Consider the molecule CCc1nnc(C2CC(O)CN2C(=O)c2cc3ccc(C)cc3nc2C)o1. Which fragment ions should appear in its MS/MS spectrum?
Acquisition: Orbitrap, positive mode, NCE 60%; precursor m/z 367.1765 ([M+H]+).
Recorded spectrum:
strong, >30%: 156.0808 | medium, 5-30%: 129.0699 / 174.0915 / 184.0758 | weak, <5%: 116.0496 / 128.0621 / 141.0573 / 154.0652 / 181.0763 / 197.1075 / 225.1025
